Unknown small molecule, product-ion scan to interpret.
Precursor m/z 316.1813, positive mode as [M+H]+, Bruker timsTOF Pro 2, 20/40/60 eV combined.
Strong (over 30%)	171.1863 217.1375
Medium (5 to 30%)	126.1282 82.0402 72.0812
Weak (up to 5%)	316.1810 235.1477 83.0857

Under [M+H]+, neutral M equals 316.1813 - 1.0073 = 315.1740 Da.
Q: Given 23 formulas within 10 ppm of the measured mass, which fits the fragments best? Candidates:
C10H26FN5O3S 0.0 ppm, 94%
C18H22FN3O -2.1 ppm, 100%
C13H25N5O2S +3.6 ppm, 100%
C15H26ClN3O2 +8.5 ppm, 100%
C14H26N3O3P +9.0 ppm, 100%
Fragments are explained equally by C13H25N5O2S and C18H22FN3O; identified formula C13H25N5O2S (+3.6 ppm, RDBE 4).
Key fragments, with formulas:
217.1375 C10H21N2OS+, loss of C3H5N3O
171.1863 C10H23N2+, loss of C3H3N3O2S
126.1282 C8H16N+, loss of C5H10N4O2S
82.0402 C3H4N3+, loss of C10H22N2O2S
72.0812 C4H10N+, loss of C9H16N4O2S
Structural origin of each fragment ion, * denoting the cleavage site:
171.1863 *N(CCN(C)C)C1CCCCC1
126.1282 *CCN(*)C1CCCCC1
82.0402 *c1cnnn1C
72.0812 *CCN(C)C
Formula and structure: C13H25N5O2S; CN(C)CCN(C1CCCCC1)S(=O)(=O)c1cnnn1C
